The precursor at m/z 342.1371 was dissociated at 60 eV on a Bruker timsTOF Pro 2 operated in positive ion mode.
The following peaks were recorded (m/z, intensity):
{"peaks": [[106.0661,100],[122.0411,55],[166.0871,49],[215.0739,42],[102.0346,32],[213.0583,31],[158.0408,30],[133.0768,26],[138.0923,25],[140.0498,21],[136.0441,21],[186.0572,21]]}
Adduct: [M+H]+
Formula: C17H16FN5O2
Smiles: COC(=O)C1CCCN1c1ccc2nnc(-c3ccccc3F)n2n1
